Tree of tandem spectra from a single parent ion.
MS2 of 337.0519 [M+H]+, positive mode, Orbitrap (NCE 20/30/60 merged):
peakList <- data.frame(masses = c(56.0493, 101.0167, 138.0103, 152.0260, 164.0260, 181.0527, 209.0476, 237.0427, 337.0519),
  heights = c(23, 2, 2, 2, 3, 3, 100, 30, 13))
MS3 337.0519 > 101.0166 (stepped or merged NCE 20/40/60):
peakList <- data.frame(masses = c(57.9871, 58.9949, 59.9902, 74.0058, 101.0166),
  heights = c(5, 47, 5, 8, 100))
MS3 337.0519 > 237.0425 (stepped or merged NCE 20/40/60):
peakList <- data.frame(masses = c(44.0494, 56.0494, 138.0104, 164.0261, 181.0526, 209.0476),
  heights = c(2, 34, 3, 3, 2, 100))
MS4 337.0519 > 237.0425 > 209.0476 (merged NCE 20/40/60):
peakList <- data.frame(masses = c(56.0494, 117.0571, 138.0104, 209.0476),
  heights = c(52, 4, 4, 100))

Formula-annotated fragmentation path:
C14H14ClN4O2S+ -(C11H9ClN2O2)-> C3H5N2S+
C14H14ClN4O2S+ -(C3H4N2S)-> C11H10ClN2O2+ -(CO)-> C10H10ClN2O+
Provide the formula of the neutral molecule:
C14H13ClN4O2S
Inferred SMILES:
O=C(CN1CCN(c2cccc(Cl)c2)C1=O)Nc1nccs1
